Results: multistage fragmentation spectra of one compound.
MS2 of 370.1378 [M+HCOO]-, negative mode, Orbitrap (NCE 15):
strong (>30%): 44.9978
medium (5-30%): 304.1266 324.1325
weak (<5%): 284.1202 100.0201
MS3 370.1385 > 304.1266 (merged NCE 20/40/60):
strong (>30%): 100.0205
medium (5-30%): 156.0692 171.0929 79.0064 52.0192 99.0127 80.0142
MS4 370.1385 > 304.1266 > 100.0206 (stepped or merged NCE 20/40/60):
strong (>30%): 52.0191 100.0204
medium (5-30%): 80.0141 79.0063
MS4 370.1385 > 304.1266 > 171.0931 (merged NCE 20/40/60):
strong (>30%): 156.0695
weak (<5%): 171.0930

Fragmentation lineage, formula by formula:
C17H19F3N3O3- -(CH3FO2)-> C16H16F2N3O- -(C12H13FN2)-> C4H3FNO-
C17H19F3N3O3- -(CH3FO2)-> C16H16F2N3O- -(C5H5F2NO)-> C11H11N2-
1. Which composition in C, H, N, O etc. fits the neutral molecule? C16H18F3N3O
2. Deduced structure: Cn1nccc1-c1ccc(CCNC(=O)CCC(F)(F)F)cc1
